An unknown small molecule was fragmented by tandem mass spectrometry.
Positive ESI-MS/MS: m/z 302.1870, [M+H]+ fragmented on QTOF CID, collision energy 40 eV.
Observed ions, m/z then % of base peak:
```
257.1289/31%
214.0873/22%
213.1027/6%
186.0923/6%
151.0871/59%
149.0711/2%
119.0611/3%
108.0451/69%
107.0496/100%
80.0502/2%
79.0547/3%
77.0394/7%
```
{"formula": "C17H23N3O2", "smiles": "CN(C)CCN(Cc1cccc(O)c1)C(=O)c1ccn(C)c1"}
